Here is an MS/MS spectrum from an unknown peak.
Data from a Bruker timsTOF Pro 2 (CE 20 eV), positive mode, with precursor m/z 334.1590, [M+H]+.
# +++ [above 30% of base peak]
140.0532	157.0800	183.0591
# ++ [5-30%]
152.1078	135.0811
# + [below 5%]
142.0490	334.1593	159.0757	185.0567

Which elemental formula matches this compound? C17H23N3O2S
Proposed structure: CCC(NC(=O)NCCc1ccccc1OC)c1nc(C)cs1
